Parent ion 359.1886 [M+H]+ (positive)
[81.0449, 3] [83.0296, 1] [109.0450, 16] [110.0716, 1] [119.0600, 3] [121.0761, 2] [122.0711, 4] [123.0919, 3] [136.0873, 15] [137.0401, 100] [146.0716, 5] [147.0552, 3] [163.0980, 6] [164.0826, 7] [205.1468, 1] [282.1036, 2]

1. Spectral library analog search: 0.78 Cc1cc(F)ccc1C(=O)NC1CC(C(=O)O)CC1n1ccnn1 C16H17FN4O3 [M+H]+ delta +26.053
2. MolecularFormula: C19H23FN4O2
3. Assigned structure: Cc1ccc(C(=O)NC2CCC(=O)NC2c2ccnn2C(C)C)cc1F
4. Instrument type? Bruker timsTOF Pro 2
5. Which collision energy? 40 eV
6. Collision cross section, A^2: 190.5
